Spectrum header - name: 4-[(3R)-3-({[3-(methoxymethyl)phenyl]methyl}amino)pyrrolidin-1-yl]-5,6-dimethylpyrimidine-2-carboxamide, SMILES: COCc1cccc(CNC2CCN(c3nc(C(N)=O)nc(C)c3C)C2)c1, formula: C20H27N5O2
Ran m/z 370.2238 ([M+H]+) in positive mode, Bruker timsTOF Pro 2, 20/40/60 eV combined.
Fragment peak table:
77.0393, 4%
79.0550, 5%
103.0550, 5%
105.0706, 39%
135.0813, 4%
174.1037, 6%
189.1145, 3%
191.0940, 3%
219.1253, 6%
234.1357, 3%
338.1984, 16%
370.2252, 100%
CCS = 190.9
